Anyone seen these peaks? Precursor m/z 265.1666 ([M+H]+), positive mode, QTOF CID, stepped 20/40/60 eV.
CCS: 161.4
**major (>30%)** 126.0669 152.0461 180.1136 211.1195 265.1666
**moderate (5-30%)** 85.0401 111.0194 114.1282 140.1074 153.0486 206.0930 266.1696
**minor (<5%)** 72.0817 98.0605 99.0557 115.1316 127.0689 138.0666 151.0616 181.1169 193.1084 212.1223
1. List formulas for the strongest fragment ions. 211.1195 C9H15N4O2+; 152.0461 C6H6N3O2+; 126.0669 C5H8N3O+
2. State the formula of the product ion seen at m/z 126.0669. C5H8N3O+
3. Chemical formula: C13H20N4O2
4. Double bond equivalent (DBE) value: 6
5. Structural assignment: CCCN(CC1CC1)C(=O)Nc1cc(OC)ncn1
